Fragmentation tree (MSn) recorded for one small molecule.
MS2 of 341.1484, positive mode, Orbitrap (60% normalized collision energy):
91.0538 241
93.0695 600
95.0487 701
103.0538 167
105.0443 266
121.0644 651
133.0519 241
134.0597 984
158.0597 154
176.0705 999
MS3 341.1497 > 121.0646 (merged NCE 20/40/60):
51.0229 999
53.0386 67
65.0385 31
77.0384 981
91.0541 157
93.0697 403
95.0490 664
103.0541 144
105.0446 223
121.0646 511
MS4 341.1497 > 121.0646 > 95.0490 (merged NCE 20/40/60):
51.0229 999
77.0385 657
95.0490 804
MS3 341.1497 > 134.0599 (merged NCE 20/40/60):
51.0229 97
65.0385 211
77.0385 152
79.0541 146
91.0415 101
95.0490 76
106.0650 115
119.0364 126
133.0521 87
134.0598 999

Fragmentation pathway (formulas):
C19H21N2O4+ -(C11H12N2O3)-> C8H9O+ -(C2H2)-> C6H7O+
C19H21N2O4+ -(C11H13NO3)-> C8H8NO+
{"adduct": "[M+H]+", "formula": "C19H20N2O4", "smiles": "c1(-c2c(C)noc2C)ccc(CNC(=O)C(C)Oc2ccccc2)o1"}
